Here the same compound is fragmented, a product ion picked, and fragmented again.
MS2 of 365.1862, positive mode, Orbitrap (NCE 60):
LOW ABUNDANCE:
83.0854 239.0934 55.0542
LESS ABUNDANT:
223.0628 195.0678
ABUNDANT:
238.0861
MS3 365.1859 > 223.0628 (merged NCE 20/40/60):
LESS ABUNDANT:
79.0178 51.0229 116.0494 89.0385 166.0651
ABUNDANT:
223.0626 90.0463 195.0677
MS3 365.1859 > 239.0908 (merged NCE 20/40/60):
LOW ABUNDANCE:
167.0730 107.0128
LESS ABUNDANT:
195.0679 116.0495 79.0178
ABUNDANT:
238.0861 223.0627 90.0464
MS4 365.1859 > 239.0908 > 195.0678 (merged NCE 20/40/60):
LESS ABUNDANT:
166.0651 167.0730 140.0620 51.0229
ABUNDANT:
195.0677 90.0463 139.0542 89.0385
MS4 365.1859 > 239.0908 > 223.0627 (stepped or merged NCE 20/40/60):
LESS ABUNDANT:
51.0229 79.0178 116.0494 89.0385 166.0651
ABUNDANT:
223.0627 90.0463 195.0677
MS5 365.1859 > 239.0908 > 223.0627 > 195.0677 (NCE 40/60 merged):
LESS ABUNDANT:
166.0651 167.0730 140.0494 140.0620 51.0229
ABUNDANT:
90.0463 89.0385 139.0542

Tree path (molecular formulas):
C22H25N2O3+ -(C8H16NO)-> C14H9NO2+
{"adduct": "[M+H]+", "formula": "C22H24N2O3", "smiles": "COc1ccc2oc(-c3ccc(CNC(=O)C4CCCCC4)cc3)nc2c1", "name": "N-[4-(5-methoxy-1,3-benzoxazol-2-yl)benzyl]cyclohexanecarboxamide"}
